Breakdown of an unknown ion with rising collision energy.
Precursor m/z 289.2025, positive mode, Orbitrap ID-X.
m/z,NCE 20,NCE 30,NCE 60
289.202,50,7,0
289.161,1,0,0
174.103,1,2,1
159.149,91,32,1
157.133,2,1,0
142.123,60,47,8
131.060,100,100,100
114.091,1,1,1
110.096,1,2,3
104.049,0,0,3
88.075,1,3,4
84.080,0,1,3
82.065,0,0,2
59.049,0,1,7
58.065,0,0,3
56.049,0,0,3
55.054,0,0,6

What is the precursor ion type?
[M+H]+
Chemical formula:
C16H24N4O
What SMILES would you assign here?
COCCN1CCC(NCc2ccc3nc[nH]c3c2)CC1
